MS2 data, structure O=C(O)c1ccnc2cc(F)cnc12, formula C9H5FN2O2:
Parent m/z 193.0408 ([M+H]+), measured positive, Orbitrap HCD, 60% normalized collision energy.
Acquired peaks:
165.0460:46 <C8H6FN2O+>
147.0353:55 <C8H4FN2+>
138.0349:35
128.0505:33
120.0243:100
118.0286:10
110.0399:53
100.0179:26
